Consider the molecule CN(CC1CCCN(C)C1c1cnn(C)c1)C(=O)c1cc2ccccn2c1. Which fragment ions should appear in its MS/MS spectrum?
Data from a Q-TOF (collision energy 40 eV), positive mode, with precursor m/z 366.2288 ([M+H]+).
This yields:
BIG PEAKS (30-100%) at m/z 144.045, 135.092.
MID-SIZE PEAKS (5-30%) at m/z 95.061, 192.150, 110.097, 116.050, 161.108, 149.108.
SMALL PEAKS (0-5%) at m/z 108.081, 307.192.
Ion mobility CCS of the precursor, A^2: 192.8
